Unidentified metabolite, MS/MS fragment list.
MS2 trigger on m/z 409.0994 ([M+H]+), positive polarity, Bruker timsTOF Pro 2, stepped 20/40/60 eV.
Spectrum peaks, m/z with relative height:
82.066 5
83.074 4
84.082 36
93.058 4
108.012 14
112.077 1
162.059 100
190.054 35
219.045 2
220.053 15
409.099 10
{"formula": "C19H21ClN2O4S", "smiles": "CS(=O)(=O)N1CCC(C(=O)Nc2ccc(Oc3ccccc3Cl)cc2)CC1"}
